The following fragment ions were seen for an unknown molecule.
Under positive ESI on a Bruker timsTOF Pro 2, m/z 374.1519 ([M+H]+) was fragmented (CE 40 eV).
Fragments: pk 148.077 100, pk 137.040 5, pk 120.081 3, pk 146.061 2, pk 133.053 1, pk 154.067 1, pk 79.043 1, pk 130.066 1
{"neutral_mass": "373.1438", "precursor_ion": "C19H21FN3O4+", "formula": "C19H20FN3O4", "rdbe": "11", "groups": "urea; benzene ring; pyridine; aryl fluoride", "smiles": "c1(F)cc(CNC(=O)NC2CCOC2c2ccncc2)c2c(c1)COCO2", "name": "rac-1-[(6-fluoro-2,4-dihydro-1,3-benzodioxin-8-yl)methyl]-3-[(2R,3S)-2-(pyridin-4-yl)oxolan-3-yl]urea"}
